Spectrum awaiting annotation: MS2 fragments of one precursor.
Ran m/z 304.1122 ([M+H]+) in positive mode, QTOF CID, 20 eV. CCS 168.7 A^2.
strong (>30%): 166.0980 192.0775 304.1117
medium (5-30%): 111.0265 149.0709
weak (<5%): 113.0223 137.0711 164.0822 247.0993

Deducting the [M+H]+ adduct from the precursor gives 304.1122 - 1.0073 = 303.1049 Da.
Even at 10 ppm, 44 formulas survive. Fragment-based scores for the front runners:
C12H18FN3O3S -1.2 ppm, 100%
C7H19ClFN7OS +1.6 ppm, 84%
C15H17N3O2S +2.6 ppm, 97%
C13H22NO3PS -2.9 ppm, 90%
C8H14FN9OS +7.6 ppm, 96%
Result: C15H17N3O2S (+2.6 ppm, RDBE 9). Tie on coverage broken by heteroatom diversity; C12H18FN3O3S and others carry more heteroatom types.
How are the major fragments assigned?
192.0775 C9H10N3O2+, loss of C6H8S
166.0980 C8H12N3O+, loss of C7H6OS
149.0709 C8H9N2O+, loss of C7H9NOS
111.0265 C6H7S+, loss of C9H11N3O2
Rough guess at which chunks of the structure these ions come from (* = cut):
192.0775 *C(=O)N1CCc2c(ncn(C)c2=O)C1
166.0980 *N1CCc2c(ncn(C)c2=O)C1
149.0709 *CCc1c(C*)ncn(C)c1=O
111.0265 *C(C)c1cccs1
Compound: 3-methyl-7-[2-(thiophen-2-yl)propanoyl]-3H,4H,5H,6H,7H,8H-pyrido[3,4-d]pyrimidin-4-one. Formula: C15H17N3O2S. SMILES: CC(C(=O)N1CCc2c(ncn(C)c2=O)C1)c1cccs1.
